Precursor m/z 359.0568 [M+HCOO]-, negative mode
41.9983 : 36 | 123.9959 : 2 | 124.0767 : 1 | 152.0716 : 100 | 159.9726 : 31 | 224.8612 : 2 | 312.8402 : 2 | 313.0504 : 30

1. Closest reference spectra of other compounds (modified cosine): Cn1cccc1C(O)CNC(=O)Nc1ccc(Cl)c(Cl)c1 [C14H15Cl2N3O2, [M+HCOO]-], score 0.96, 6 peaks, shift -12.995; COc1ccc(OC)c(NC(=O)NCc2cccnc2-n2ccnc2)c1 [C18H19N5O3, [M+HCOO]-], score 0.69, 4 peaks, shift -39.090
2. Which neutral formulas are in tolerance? C13H10N6O2S (0.0 ppm), C9H15FN2O7S (+0.6 ppm), C14H16Cl2N2O2 (-0.9 ppm); 41 CHNOPSFCl formulas within 5 ppm
3. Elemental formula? C14H16Cl2N2O2
4. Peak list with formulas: 159.9726 C6H4Cl2N-; 152.0716 C8H10NO2-; 41.9983 CNO-
5. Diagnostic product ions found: 41.9983 = cyanate
6. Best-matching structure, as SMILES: C1CCCC(C(=O)Nc2ccc(Cl)c(Cl)c2)C1C(N)=O
7. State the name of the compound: Lu AF21934
8. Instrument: Orbitrap ID-X, MSn scans merged into one pseudo-MS2
9. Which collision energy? merged NCE 15/20/40/60
